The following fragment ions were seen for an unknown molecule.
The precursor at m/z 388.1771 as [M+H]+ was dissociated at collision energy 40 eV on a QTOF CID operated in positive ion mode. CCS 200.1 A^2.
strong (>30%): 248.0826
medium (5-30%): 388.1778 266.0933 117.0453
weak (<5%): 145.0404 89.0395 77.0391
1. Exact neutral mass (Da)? 387.1695
2. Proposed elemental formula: C22H21N5O2
3. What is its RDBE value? 15
4. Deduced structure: c1(C(=O)N2CCC3(CNC(=O)C3)C2)nc(-c2ccccc2)n(-c2ccccc2)n1
5. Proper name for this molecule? 7-(1,5-diphenyl-1H-1,2,4-triazole-3-carbonyl)-2,7-diazaspiro[4.4]nonan-3-one
